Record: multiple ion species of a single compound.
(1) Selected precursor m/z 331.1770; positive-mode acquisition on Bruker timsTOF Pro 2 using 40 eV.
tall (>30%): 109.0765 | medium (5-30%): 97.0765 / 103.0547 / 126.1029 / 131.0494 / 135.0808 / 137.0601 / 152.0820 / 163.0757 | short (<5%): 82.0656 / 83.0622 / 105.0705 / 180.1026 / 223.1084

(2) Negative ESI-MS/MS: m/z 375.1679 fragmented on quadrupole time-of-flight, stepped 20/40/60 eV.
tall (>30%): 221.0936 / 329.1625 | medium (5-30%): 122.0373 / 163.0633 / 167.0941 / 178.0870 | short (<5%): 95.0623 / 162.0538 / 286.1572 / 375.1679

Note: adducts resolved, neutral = 330.1697 from 331.1770 as [M+H]+; 330.1697 from 375.1679 as [M+HCOO]-.
- What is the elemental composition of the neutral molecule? C17H22N4O3
- Determine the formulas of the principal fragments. from the [M+H]+ precursor, 163.0757 C10H11O2+, 152.0820 C7H10N3O+, 137.0601 C8H9O2+, 135.0808 C9H11O+, 109.0765 C6H9N2+
- Known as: 1-(8-methoxy-3,4-dihydro-2H-1-benzopyran-3-yl)-3-[2-(1-methyl-1H-pyrazol-5-yl)ethyl]urea
- What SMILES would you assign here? COc1cccc2c1OCC(NC(=O)NCCc1ccnn1C)C2
